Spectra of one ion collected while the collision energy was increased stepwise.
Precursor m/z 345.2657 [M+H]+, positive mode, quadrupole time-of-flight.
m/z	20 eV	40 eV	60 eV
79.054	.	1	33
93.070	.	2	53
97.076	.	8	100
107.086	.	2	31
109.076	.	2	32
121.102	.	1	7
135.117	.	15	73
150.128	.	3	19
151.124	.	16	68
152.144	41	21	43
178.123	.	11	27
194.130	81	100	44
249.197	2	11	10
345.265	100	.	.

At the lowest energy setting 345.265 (C20H33N4O+) is the base peak; at the highest, 97.076 (C5H9N2+) is.
1. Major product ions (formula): 249.197 C15H25N2O+, 194.130 C10H16N3O+, 178.123 C11H16NO+, 152.144 C10H18N+, 151.124 C9H15N2+, 150.128 C10H16N+, 135.117 C10H15+, 109.076 C6H9N2+
2. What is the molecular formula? C20H32N4O
3. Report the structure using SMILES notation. C1C2CC3CC(C2)CN(C(=O)NCC(C)Cn2nc(C)cc2C)C1C3
4. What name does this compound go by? N-[3-(3,5-dimethyl-1H-pyrazol-1-yl)-2-methylpropyl]-4-azatricyclo[4.3.1.1,3,8]undecane-4-carboxamide
